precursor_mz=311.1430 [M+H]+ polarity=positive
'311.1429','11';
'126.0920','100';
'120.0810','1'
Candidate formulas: C15H19F5O (+0.4 ppm), C15H22N2O3S (+2.0 ppm), C12H26N2O3S2 (-8.9 ppm); 37 CHNOPSFCl formulas within 10 ppm. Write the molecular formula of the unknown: C15H22N2O3S. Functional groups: lactam, sulfone, aniline nitrogen, benzene ring. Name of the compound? 1-(2-{[4-(ethanesulfonyl)phenyl]amino}propyl)pyrrolidin-2-one. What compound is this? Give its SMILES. c1(NC(C)CN2CCCC2=O)ccc(S(=O)(=O)CC)cc1. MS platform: Bruker timsTOF Pro 2. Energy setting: 20 eV. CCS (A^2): 178.7.
